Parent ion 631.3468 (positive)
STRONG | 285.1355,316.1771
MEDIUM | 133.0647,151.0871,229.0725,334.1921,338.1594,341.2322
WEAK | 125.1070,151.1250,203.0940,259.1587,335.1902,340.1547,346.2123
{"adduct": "[2M+H]+", "formula": "C16H21N5O2", "precursor_ion": "C32H43N10O4+", "fragments": "316.1771 C16H22N5O2+, 285.1355 C15H17N4O2+, 229.0725 C11H9N4O2+, 151.0871 C8H11N2O+", "groups": "amide; urea; benzene ring; pyrazole", "name": "N-{4-[(methylcarbamoyl)amino]phenyl}-1-(2-methylpropyl)-1H-pyrazole-4-carboxamide", "smiles": "n1cc(C(=O)Nc2ccc(NC(=O)NC)cc2)cn1CC(C)C", "instrument": "Bruker timsTOF Pro 2", "collision_energy": "stepped 20/40/60 eV", "ccs": "259.9"}
